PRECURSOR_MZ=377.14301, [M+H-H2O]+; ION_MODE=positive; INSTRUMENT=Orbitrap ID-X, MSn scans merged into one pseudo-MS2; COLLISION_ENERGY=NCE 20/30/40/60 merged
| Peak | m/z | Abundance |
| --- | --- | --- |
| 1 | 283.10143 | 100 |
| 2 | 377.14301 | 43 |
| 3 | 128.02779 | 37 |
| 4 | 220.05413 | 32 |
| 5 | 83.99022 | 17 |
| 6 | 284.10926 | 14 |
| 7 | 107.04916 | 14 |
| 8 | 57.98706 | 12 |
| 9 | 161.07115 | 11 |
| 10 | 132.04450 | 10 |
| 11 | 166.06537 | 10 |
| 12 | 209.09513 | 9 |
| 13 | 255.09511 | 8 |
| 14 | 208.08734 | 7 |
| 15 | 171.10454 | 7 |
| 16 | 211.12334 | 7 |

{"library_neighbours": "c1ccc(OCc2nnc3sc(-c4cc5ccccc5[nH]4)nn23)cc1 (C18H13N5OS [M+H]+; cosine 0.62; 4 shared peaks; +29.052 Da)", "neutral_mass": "394.1463", "candidate_formulas": "C21H22N4O2S (-0.1 ppm), C16H22F4N4OS (+3.2 ppm), C20H26O6S (+3.3 ppm), C14H25ClFN6O2P (+3.5 ppm), C20H27ClN2O2S (-4.8 ppm); 69 CHNOPSFCl formulas within 5 ppm", "formula": "C21H22N4O2S", "fragments": "283.10143 C15H15N4S+; 220.05413 C10H10N3OS+; 128.02779 C4H6N3S+; 107.04916 C7H7O+; 57.98706 C2H2S+", "groups": "ketone, thioether, benzene ring", "smiles": "Nn1c(COc2ccccc2)nnc1SCC(=O)c1ccc2c(c1)CCCC2"}
